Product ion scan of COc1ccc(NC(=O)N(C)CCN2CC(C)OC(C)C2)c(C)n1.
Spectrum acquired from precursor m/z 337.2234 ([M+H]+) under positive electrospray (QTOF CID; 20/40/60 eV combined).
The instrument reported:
# dominant, >30%
142.1233 [C8H16NO+],173.1654 [C9H21N2O+],222.1248 [C11H16N3O2+]
# intermediate, 5-30%
137.0717 [C7H9N2O+],165.0665 [C8H9N2O2+],337.2247 [C17H29N4O3+]
# minor, <5%
116.1076 [C6H14NO+]
Collision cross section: 184.2
